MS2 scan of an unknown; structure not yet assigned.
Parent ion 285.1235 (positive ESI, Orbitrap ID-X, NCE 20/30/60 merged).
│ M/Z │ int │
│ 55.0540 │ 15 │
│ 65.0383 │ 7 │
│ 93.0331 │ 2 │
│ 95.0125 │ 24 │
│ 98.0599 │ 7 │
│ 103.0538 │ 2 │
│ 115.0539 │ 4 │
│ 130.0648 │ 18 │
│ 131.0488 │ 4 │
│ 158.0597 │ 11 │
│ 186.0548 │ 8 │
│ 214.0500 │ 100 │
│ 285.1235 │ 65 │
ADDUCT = [M+H]+
FORMULA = C16H16N2O3
SMILES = O=C(Nc1cccc(C(=O)N2CCCC2)c1)c1ccco1
